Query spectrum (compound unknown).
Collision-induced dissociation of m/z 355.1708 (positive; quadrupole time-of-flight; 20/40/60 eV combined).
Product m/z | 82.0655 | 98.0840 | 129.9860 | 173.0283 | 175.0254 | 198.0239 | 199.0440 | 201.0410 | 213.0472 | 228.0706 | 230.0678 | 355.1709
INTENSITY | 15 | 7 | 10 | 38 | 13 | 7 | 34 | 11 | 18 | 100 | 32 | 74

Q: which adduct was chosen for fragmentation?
[M+H]+
What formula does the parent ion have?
C17H25ClFN4O+
Identify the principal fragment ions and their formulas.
228.0706 C10H12ClFN3+; 199.0440 C9H9ClFN2+; 173.0283 C7H7ClFN2+; 129.9860 C5H2ClFN+; 82.0655 C5H8N+
The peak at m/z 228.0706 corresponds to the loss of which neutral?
C7H13NO
Chemical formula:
C17H24ClFN4O
Equivalents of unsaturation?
7
Which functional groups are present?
amide; tertiary amine; aniline nitrogen; pyridine; piperidine; piperazine; aryl fluoride
Write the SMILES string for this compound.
CC1CCCCN1C(=O)CN1CCN(c2ncc(Cl)cc2F)CC1
